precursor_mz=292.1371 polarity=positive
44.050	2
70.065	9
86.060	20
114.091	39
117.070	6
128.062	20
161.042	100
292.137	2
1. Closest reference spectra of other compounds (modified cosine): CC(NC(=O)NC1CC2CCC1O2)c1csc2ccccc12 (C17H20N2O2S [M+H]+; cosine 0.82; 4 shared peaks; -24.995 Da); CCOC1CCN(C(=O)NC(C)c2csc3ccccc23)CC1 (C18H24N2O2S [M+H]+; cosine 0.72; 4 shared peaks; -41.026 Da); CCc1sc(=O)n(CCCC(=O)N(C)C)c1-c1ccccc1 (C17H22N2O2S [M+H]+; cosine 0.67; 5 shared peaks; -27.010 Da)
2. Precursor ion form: [M+H]+
3. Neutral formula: C16H21NO2S
4. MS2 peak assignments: 161.042 C10H9S+, 114.091 C6H12NO+, 86.060 C4H8NO+
5. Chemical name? Edonerpic
6. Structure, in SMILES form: OC1CN(CCCOCCc2ccc3sccc3c2)C1
7. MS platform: Orbitrap ID-X
8. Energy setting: NCE 45
